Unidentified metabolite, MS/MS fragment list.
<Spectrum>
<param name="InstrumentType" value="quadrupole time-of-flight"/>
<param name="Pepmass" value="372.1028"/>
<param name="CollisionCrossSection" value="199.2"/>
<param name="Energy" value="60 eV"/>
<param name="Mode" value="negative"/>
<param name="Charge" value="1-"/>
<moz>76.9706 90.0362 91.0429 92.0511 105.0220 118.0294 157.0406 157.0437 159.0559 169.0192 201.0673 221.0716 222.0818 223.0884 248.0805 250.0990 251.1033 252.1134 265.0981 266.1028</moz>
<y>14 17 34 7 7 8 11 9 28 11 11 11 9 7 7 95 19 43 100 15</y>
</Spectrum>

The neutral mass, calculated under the [M-H]- assumption, is 372.1028 + 1.0073 = 373.1101 Da.
Formula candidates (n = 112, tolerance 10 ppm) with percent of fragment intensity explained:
C16H13F2N7O2 +0.5 ppm, 97%
C11H19N9O2S2 -0.6 ppm, 97%
C18H19N3O4S +1.2 ppm, 100%
C11H16F5N7S -2.0 ppm, 97%
C16H24NO5PS -3.2 ppm, 94%
A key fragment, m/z 76.9706, matches CHO2S- derived from C18H19N3O4S and has no counterpart in C16H13F2N7O2.
Most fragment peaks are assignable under C18H19N3O4S, so it is kept (+1.2 ppm, RDBE 11).
MS2 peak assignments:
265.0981 C16H13N2O2-, loss of C2H5NO2S
252.1134 C15H14N3O-, loss of C3H4O3S
250.0990 C15H12N3O-, loss of C3H6O3S
159.0559 C9H7N2O-, loss of C9H11NO3S
91.0429 C6H5N-, loss of C12H13N2O4S
Observed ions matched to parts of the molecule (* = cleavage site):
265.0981 *C(=O)N1CCc2cc(NC(=O)c3cccc(*)c3)ccc21
252.1134 *Nc1cccc(C(=O)Nc2ccc3c(c2)CCN3*)c1
250.0990 *Nc1cccc(C(=O)Nc2ccc3c(c2)CCN3*)c1
91.0429 *Nc1cccc(*)c1
We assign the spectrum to N-(1-acetyl-2,3-dihydro-1H-indol-5-yl)-3-methanesulfonamidobenzamide, formula C18H19N3O4S, SMILES CC(=O)N1CCc2cc(NC(=O)c3cccc(NS(C)(=O)=O)c3)ccc21.
